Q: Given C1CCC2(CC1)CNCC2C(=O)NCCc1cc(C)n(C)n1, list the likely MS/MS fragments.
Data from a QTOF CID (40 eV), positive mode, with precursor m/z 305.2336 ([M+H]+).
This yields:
ms2 = [
    (93.071,3),
    (95.086,15),
    (109.102,9),
    (112.113,7),
    (119.086,4),
    (123.092,100),
    (137.097,8),
    (138.129,54),
    (140.119,34),
    (152.119,9),
    (166.123,32),
    (287.223,7),
    (305.235,2)
]
Collision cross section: 177.7
